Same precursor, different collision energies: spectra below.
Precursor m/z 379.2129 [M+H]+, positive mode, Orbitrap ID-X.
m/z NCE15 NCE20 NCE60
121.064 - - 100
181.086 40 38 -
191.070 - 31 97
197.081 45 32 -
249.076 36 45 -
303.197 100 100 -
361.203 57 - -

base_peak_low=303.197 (C19H27O3+); base_peak_high=121.064 (C8H9O+)
FORMULA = C21H30O6
SMILES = CCCCCCCCCC(=CC1=C(C)C(=O)C(OC)=C(OC)C1=O)C(=O)O
